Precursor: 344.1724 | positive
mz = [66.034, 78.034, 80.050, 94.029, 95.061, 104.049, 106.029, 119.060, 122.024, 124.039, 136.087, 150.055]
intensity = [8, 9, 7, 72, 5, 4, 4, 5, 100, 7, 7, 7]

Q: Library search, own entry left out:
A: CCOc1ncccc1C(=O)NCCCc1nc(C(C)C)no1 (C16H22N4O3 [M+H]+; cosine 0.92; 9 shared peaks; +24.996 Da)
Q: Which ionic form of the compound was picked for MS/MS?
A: [M+H]+
Q: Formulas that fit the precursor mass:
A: C17H21N5O3 (+2.0 ppm), C14H28ClF2N3S (-2.7 ppm), C11H26ClN5O5 (+8.4 ppm), C17H26FNO3S (+9.9 ppm); 42 CHNOPSFCl formulas within 10 ppm
Q: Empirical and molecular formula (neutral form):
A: C17H21N5O3
Q: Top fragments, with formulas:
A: 150.055 C8H8NO2+, 136.087 C7H10N3+, 124.039 C6H6NO2+, 122.024 C6H4NO2+, 94.029 C5H4NO+, 80.050 C5H6N+, 78.034 C5H4N+, 66.034 C4H4N+
Q: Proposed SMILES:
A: CCOc1ncccc1C(=O)NC1CCC(=O)NC1c1ccnn1C
Q: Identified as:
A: 2-ethoxy-N-[(2R,3R)-2-(1-methyl-1H-pyrazol-5-yl)-6-oxopiperidin-3-yl]pyridine-3-carboxamide
Q: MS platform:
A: Bruker timsTOF Pro 2
Q: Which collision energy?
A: 60 eV
Q: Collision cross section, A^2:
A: 184.2
